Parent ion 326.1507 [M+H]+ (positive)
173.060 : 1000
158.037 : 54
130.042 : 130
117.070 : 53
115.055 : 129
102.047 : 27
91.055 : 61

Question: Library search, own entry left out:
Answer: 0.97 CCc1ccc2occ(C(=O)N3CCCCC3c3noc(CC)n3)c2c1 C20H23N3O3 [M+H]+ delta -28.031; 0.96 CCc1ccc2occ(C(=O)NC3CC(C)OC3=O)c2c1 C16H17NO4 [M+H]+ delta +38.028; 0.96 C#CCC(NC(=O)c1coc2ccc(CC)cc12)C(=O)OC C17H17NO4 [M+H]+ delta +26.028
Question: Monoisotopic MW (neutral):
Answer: 325.1426
Question: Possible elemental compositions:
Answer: C18H19N3O3 (+2.4 ppm), C16H24NO4P (-2.7 ppm), C10H23N5O5S (+4.4 ppm), C16H16FN7 (-5.2 ppm), C13H28ClN3S2 (+6.5 ppm); 39 CHNOPSFCl formulas within 10 ppm
Question: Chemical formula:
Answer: C18H19N3O3
Question: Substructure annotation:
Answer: amide, benzene ring, furan, pyrimidine
Question: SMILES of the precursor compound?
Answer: CCc1ccc2occ(C(=O)NCCCn3cccnc3=O)c2c1
Question: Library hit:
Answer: 5-ethyl-N-[3-(2-oxo-1,2-dihydropyrimidin-1-yl)propyl]-1-benzofuran-3-carboxamide
Question: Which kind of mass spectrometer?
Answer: Bruker timsTOF Pro 2
Question: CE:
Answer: 60 eV
Question: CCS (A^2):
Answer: 179.4
